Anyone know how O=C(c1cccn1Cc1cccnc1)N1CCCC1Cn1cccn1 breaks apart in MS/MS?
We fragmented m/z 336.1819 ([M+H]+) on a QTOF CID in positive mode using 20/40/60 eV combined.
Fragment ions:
mass=84.081, height=29; mass=92.050, height=547; mass=130.065, height=26; mass=157.077, height=79; mass=178.098, height=262; mass=185.072, height=999; mass=268.145, height=741; mass=336.183, height=286
